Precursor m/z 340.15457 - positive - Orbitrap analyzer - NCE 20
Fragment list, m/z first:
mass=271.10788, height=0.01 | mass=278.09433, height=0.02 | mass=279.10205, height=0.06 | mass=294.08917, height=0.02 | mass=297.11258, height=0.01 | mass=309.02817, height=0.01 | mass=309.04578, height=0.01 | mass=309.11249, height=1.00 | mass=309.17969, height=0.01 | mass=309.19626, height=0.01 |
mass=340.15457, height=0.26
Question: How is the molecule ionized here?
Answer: [M+H]+
Question: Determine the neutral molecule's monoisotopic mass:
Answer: 339.1471
Question: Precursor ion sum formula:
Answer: C20H22NO4+
Question: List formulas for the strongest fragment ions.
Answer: 309.11249 C19H17O4+, 279.10205 C18H15O3+
Question: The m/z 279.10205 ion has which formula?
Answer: C18H15O3+
Question: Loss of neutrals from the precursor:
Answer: CH5N (methylamine) to 309.11249
Question: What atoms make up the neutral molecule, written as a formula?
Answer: C20H21NO4
Question: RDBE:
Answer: 11
Question: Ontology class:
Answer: Aporphines
Question: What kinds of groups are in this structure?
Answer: methoxy; tertiary amine; benzene ring
Question: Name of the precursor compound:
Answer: Crebanine
Question: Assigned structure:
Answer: c12cc3c4c(c1OCO2)-c1ccc(OC)c(OC)c1CC4N(C)CC3
Question: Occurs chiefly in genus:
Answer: Stephania
